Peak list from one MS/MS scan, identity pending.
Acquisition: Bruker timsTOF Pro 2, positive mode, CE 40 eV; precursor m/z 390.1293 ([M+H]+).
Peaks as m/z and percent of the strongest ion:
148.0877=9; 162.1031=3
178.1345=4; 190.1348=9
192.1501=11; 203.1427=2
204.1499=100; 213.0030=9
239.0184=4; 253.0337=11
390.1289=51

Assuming [M+H]+, subtracting the adduct gives 390.1293 - 1.0073 = 389.1220 Da for the neutral.
The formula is C18H24BrN5 (+1.3 ppm, RDBE 9).
What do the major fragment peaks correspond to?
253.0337 C11H14BrN2+, loss of C7H11N3
213.0030 C8H10BrN2+, loss of C10H15N3
204.1499 C12H18N3+, loss of C6H7BrN2
192.1501 C11H18N3+, loss of C7H7BrN2
190.1348 C11H16N3+, loss of C7H9BrN2
178.1345 C10H16N3+, loss of C8H9BrN2
148.0877 C8H10N3+, loss of C10H15BrN2
For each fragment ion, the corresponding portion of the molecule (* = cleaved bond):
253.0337 *C1CCCN(c2ncc(Br)cc2C)C1
204.1499 *CCCC(C*)c1nnc2n1CCCCC2
148.0877 *C(*)c1nnc2n1CCCCC2
Annotated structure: 5-bromo-3-methyl-2-(3-{5H,6H,7H,8H,9H-[1,2,4]triazolo[4,3-a]azepin-3-yl}piperidin-1-yl)pyridine (C18H24BrN5), Cc1cc(Br)cnc1N1CCCC(c2nnc3n2CCCCC3)C1
